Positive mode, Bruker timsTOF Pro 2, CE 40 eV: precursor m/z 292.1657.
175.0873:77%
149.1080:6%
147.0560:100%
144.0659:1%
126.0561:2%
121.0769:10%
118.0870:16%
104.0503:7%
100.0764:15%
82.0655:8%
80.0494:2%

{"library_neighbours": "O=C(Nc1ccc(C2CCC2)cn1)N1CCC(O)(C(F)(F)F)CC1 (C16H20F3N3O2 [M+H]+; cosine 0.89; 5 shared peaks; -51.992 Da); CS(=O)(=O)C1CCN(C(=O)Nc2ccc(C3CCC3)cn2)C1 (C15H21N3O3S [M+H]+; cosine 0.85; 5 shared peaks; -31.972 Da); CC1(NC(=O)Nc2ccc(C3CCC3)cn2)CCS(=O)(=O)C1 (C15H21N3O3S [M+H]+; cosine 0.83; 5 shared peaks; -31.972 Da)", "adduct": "[M+H]+", "neutral_mass": "291.1583", "formula": "C15H21N3O3", "groups": "alcohol; urea; pyridine; pyrrolidine", "smiles": "O=C(Nc1ccc(C2CCC2)cn1)N1CC(O)CC1CO"}
